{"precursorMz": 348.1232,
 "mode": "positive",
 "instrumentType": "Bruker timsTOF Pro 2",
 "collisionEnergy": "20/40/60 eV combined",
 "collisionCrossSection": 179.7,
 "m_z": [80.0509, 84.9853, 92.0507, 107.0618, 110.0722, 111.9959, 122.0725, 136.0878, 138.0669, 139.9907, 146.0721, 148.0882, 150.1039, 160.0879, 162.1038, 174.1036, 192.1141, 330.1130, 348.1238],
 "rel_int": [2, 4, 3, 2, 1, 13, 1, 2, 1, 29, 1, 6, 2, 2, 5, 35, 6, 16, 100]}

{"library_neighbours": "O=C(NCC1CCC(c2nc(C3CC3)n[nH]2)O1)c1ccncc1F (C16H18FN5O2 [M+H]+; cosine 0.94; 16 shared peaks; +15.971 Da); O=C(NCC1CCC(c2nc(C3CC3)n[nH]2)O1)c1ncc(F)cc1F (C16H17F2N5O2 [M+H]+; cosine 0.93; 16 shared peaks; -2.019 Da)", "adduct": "[M+H]+", "formula": "C16H18ClN5O2", "smiles": "O=C(NCC1CCC(c2nc(C3CC3)n[nH]2)O1)c1ccncc1Cl"}
